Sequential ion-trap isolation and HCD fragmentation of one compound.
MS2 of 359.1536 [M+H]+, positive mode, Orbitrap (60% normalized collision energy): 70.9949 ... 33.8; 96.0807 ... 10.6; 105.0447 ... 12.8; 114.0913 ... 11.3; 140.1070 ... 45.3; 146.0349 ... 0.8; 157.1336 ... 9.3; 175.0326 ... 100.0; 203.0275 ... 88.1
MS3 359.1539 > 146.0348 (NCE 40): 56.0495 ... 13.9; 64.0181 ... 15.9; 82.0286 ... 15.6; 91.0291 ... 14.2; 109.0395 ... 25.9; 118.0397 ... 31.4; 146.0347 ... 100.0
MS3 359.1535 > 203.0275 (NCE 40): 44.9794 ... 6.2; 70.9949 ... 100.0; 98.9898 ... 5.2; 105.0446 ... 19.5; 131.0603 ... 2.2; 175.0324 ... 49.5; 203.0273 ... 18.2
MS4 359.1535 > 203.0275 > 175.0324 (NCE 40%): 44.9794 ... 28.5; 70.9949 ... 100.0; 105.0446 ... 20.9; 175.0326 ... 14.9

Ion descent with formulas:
C18H23N4O2S+ -(C8H16N2O)-> C10H7N2OS+ -(CO)-> C9H7N2S+
formula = C18H22N4O2S
smiles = O=C(Cc1csc(-c2ccccn2)n1)NCC1CN2CCCC2CO1
